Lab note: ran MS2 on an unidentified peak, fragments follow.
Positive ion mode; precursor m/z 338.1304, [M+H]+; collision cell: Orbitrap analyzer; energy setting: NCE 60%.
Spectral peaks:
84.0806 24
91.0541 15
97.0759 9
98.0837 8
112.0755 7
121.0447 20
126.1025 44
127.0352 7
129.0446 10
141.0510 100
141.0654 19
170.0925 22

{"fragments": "170.0925 C7H12N3O2+; 141.0654 C6H9N2O2+; 141.0510 C8H7F2+; 126.1025 C6H12N3+; 121.0447 C8H6F+; 97.0759 C5H9N2+; 91.0541 C7H7+; 84.0806 C5H10N+", "formula": "C16H17F2N3O3", "rdbe": "9", "groups": "amide, benzene ring, piperidine, aryl fluoride", "smiles": "O=C(CCc1cccc(F)c1F)N1CCCC(c2n[nH]c(=O)o2)C1"}
